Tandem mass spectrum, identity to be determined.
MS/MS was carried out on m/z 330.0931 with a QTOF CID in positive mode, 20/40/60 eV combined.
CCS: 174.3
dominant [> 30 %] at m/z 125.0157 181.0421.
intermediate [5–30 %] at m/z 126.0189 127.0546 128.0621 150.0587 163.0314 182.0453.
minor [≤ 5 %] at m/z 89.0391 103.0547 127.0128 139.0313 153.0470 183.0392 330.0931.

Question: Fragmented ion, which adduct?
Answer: [M+H]+
Question: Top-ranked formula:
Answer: C15H20ClNO3S
Question: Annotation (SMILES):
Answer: O=S1(=O)CCC(NC(=O)CCCc2ccc(Cl)cc2)C1C
